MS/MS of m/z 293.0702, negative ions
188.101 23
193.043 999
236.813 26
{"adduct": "[M-H]-", "formula": "C14H15ClN2O3", "fragments": "193.043 C11H10ClO-", "groups": "amide; benzene ring; aryl chloride", "smiles": "NC(=O)CNC(=O)C1CC12CCOc1ccc(Cl)cc12", "instrument": "Bruker timsTOF Pro 2", "collision_energy": "20 eV", "ccs": "174.1"}
